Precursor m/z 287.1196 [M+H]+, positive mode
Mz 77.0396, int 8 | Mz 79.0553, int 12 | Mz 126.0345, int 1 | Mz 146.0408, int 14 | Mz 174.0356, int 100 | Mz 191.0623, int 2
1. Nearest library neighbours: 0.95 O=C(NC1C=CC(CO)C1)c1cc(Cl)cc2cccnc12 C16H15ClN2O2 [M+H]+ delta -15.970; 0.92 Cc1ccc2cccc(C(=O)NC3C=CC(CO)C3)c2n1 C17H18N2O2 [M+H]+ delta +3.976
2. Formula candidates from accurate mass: C11H18F4N2S (-1.3 ppm), C16H15FN2O2 (+2.0 ppm), C11H24ClO4P (+7.9 ppm); 31 CHNOPSFCl formulas within 10 ppm
3. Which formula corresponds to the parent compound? C16H15FN2O2
4. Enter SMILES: O=C(NC1C=CC(CO)C1)c1cc(F)cc2cccnc12
5. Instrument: Bruker timsTOF Pro 2
6. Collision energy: 40 eV
7. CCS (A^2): 163.3
